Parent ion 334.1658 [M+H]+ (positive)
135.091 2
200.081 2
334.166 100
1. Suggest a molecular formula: C19H19N5O
2. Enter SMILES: Cc1cc(NC(=O)c2ncnc3c2CCCC3)n(-c2ccccc2)n1
3. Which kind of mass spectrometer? Orbitrap ID-X
4. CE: NCE 20%
